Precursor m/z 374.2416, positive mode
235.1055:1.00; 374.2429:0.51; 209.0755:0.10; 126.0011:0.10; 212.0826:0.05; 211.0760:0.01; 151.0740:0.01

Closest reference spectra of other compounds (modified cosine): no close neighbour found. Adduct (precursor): [M+Na]+. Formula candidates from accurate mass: C19H33N3O3 (+0.5 ppm), C12H30FN9O2 (+4.9 ppm), C19H36ClF2N (+5.5 ppm), C19H33F4N (-7.2 ppm), C15H37N5S2 (+9.5 ppm); 17 CHNOPSFCl formulas within 10 ppm. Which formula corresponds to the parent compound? C19H33N3O3. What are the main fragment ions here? 235.1055 C10H16N2NaO3+. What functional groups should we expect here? amide, methoxy, urea, piperidine, pyrrolidine. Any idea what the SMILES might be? C1CN(C(=O)CCOC)CCC1NC(=O)N1C(C)CC2CCCCC21. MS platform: Bruker timsTOF Pro 2. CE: 40 eV. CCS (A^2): 189.5.
